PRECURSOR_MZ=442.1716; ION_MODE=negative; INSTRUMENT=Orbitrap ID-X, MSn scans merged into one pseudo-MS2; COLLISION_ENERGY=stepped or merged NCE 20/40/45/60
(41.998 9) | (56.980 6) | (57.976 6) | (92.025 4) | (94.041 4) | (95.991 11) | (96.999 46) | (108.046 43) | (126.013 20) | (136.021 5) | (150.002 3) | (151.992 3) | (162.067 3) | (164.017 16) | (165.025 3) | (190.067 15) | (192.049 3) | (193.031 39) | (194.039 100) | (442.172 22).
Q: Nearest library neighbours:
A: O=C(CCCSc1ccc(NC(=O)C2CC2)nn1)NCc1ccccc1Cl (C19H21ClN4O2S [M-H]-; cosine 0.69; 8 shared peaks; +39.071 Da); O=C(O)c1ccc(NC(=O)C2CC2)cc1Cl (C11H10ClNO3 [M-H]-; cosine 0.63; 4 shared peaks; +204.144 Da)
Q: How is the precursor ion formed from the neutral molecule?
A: [M-H]-
Q: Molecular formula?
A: C22H26FN5O2S
Q: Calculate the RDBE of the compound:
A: 12
Q: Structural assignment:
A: O=C(Nc1ccc(SCCCC(=O)N2CCN(c3ccccc3F)CC2)nn1)C1CC1
